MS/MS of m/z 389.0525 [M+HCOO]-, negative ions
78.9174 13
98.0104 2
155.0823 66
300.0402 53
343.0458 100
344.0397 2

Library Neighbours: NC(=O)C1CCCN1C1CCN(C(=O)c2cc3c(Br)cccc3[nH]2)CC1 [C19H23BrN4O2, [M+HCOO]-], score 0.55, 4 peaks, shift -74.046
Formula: C14H18BrFN2O2
Fragments: 343.0458 C14H17BrFN2O2-; 300.0402 C13H16BrFNO-; 155.0823 C7H11N2O2-; 78.9174 Br-
Diagnostic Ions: 78.9174 = bromide
Groups: amide, benzene ring, aryl fluoride, aryl bromide
Smiles: Cc1c(Br)cc(F)cc1C(=O)N(CC(N)=O)CC(C)C
Instrument: Bruker timsTOF Pro 2
Collision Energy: 20 eV
Ccs: 190.8
